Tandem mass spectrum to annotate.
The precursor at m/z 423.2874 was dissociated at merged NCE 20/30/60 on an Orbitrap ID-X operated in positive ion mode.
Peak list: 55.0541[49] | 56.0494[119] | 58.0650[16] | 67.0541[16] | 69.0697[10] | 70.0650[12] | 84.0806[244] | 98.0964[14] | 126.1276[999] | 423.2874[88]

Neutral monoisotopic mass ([M+H]+): 423.2874 - 1.0073 = 422.2801 Da
formula_candidates=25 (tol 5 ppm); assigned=C24H34N6O; error=+1.7 ppm; rdbe=11
Breaking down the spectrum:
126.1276 C8H16N+, loss of C16H19N5O
84.0806 C5H10N+, loss of C19H25N5O; tetrahydropyridinium (piperidine type)
56.0494 C3H6N+, loss of C21H29N5O
55.0541 C4H7+, loss of C20H28N6O
Structural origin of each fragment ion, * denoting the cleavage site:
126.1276 *C1CCN(C(C)C)CC1
56.0494 *N(*)C(C)C
Compound: C1CN(C(C)C)CCC1N1CCCN(c2cccc(C(=O)Nc3ccncc3)n2)CC1; Formula: C24H34N6O
